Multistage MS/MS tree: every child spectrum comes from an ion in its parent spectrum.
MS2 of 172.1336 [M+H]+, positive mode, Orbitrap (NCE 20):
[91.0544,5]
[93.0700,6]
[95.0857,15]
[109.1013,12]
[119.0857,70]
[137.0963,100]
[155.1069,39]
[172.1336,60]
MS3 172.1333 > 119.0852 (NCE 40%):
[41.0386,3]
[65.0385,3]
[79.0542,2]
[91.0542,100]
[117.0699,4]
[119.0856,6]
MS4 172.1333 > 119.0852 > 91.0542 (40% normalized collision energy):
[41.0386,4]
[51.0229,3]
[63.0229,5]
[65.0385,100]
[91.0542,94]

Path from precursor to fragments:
C9H18NO2+ -(H7NO2)-> C9H11+ -(C2H4)-> C7H7+
Formula	C9H17NO2
Name	3-(2-aminocyclohexyl)propanoic acid
Smiles	NC1CCCCC1CCC(=O)O
